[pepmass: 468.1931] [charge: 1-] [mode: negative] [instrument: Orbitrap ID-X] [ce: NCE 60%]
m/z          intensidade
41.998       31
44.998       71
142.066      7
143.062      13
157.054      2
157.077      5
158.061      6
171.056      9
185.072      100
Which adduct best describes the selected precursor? [M+HCOO]-. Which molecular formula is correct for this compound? C27H25N3O2. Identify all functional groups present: amide, benzene ring, pyrimidine. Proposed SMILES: O=C(Cn1cnc(-c2ccccc2)cc1=O)NCCC(c1ccccc1)c1ccccc1.
